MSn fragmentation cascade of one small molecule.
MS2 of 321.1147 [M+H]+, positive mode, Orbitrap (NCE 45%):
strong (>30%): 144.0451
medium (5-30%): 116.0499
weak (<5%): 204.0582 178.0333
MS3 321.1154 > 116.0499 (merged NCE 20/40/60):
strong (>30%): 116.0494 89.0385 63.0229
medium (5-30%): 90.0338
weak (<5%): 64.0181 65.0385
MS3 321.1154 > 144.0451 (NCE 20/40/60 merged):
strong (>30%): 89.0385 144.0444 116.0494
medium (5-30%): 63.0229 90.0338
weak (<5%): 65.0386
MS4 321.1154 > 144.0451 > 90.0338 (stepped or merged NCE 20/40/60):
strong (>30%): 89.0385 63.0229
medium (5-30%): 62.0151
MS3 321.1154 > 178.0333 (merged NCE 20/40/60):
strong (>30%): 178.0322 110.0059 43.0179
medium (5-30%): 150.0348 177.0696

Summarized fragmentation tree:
C18H14FN4O+ -(C10H8FN3O)-> C8H6N+
C18H14FN4O+ -(C9H8FN3)-> C9H6NO+ -(C3H2O)-> C6H4N+
Assigned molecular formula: C18H13FN4O. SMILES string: Cc1c(C#N)cccc1C(=O)Nc1cn[nH]c1-c1ccccc1F.
